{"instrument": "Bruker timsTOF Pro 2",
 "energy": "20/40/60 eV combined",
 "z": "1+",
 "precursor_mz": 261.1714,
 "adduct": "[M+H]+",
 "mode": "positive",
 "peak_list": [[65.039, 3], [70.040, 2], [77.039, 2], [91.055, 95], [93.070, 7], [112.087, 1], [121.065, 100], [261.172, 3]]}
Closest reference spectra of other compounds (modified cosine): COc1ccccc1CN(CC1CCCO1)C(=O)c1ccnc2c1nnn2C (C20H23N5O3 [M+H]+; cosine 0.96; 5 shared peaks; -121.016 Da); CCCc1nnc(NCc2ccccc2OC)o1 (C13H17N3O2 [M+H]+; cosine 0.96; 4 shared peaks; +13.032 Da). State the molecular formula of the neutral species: C14H20N4O. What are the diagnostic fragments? 91.055 = benzyl/tropylium. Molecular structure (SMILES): n1(C(C)C)ncnc1CNCc1ccccc1OC.
